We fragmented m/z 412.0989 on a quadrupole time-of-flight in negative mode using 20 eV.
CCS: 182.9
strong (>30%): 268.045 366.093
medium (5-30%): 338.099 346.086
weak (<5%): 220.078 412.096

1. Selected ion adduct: [M+HCOO]-
2. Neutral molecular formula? C16H18FN3O4S
3. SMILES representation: O=C1CN(S(=O)(=O)c2ccc(C(=O)N3CCC=C(F)C3)cc2)CCN1
